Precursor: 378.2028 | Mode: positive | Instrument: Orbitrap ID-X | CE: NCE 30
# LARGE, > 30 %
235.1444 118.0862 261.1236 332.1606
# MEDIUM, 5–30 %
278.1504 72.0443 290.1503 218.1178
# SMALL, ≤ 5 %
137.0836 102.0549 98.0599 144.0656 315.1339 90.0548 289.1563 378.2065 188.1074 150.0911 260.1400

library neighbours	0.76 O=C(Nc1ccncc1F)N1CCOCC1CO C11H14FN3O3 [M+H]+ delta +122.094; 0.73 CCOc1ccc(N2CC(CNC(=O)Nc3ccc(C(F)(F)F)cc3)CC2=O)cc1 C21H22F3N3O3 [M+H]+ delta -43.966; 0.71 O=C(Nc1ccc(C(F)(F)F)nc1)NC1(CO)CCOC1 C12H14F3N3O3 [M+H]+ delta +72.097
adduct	[M+H]+
formula	C19H27N3O5
fragments	332.1606 C17H22N3O4+; 290.1503 C15H20N3O3+; 278.1504 C14H20N3O3+; 261.1236 C14H17N2O3+; 235.1444 C13H19N2O2+; 218.1178 C13H16NO2+; 118.0862 C5H12NO2+; 72.0443 C3H6NO+
neutral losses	C2H6O (ethanol) to 332.1606
smiles	CCOC(=O)CCNC(=O)NCC1CC(=O)N(c2ccc(OCC)cc2)C1
